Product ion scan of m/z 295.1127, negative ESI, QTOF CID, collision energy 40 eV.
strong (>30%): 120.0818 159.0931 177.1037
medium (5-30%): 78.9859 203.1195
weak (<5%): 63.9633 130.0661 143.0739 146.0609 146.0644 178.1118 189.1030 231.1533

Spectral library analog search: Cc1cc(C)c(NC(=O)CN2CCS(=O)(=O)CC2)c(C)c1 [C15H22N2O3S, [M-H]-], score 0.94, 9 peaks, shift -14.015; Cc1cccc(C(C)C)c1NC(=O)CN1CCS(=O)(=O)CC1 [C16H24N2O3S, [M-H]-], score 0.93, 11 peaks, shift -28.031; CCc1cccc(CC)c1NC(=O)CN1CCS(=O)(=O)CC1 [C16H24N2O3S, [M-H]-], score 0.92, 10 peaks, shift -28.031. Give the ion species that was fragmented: [M-H]-. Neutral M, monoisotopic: 296.1195. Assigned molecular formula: C14H20N2O3S. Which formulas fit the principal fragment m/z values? 203.1195 C12H15N2O-, 177.1037 C10H13N2O-, 159.0931 C10H11N2-, 120.0818 C8H10N-, 78.9859 CH3O2S-. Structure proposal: Cc1cccc(C)c1NC(=O)CN1CCS(=O)(=O)CC1. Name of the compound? N-(2,6-dimethylphenyl)-2-(1,1-dioxo-1lambda6-thiomorpholin-4-yl)acetamide.
